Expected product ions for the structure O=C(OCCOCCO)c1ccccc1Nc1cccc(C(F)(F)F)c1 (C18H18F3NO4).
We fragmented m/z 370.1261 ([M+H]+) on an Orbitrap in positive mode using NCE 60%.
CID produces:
strong (>30%): 264.063 [C14H9F3NO+] 244.057 [C14H8F2NO+]
medium (5-30%): 216.062 [C13H8F2N+] 195.068 [C13H9NO+] 167.073 [C12H9N+]
weak (<5%): 196.056 [C13H7FN+]
